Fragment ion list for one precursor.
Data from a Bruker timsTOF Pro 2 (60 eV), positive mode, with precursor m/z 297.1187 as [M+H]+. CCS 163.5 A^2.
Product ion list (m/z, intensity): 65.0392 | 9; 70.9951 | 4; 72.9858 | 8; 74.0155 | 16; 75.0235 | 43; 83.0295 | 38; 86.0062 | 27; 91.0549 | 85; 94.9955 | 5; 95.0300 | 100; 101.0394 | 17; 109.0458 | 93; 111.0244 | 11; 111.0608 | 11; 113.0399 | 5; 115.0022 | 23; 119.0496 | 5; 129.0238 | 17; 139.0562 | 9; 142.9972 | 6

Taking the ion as [M+H]+, the neutral mass is 297.1187 - 1.0073 = 296.1114 Da.
Accurate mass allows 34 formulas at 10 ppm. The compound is C13H17FN4OS (+2.4 ppm, 7 rings plus double bonds).
Key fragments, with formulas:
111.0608 C7H8F+, loss of C6H10N4OS
111.0244 C6H4FO+, loss of C7H14N4S
109.0458 C7H6F+, loss of C6H12N4OS; fluorobenzyl
95.0300 C6H4F+, loss of C7H14N4OS
83.0295 C5H4F+, loss of C8H14N4OS
Taken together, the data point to CC(C)Cn1nnnc1SCCOc1ccccc1F (C13H17FN4OS).
